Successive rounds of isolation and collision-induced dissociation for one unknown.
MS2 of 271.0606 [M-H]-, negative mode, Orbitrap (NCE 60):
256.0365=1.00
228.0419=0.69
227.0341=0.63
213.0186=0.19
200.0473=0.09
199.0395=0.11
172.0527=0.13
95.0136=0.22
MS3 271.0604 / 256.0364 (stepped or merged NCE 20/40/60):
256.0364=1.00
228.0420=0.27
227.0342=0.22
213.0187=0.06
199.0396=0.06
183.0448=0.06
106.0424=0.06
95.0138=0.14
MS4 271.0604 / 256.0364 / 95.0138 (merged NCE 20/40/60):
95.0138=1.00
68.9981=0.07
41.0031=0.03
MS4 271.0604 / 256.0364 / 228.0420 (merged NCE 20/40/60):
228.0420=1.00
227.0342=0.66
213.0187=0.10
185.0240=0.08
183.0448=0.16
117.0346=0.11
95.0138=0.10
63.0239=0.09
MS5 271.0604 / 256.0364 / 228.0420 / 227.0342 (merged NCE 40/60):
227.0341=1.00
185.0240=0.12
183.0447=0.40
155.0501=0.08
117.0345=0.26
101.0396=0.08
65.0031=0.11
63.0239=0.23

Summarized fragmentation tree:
C15H11O5-, minus CH3 gives C14H8O5-, minus CO gives C13H8O4-, minus H gives C13H7O4-
Deduce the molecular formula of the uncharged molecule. C15H12O5. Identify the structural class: Organoheterocyclic compounds > Benzopyrans > 1-benzopyrans. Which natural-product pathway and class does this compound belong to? Polyketides > Xanthones. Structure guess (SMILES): COc1cc(O)c2c(=O)c3c(C)cc(O)cc3oc2c1. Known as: Griseoxanthone C.
